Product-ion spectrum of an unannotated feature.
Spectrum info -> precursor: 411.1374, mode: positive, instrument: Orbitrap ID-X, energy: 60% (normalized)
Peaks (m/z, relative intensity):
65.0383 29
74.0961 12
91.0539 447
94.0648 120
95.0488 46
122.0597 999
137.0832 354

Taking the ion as [M+H]+, the neutral mass is 411.1374 - 1.0073 = 410.1301 Da.
We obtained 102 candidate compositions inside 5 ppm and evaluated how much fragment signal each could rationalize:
C16H21F3N2O7 +0.1 ppm, 100%
C22H22N2O4S +0.2 ppm, 100%
C20H16F2N6O2 -0.4 ppm, 100%
C14H18N8O7 +0.7 ppm, 100%
Candidates C22H22N2O4S and C14H18N8O7 share identical fragment coverage; final call C22H22N2O4S (+0.2 ppm, RDBE 13).
Proposed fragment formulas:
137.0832 C8H11NO+, loss of C14H12NO3S
122.0597 C7H8NO+, loss of C15H15NO3S
95.0488 C6H7O+, loss of C16H16N2O3S
94.0648 C6H8N+, loss of C16H15NO4S
91.0539 C7H7+, loss of C15H16N2O4S; benzyl/tropylium
Compound: c1cc(S(=O)(=O)N(C)c2ccccc2OC)ccc1C(=O)NCc1ccccc1; Formula: C22H22N2O4S
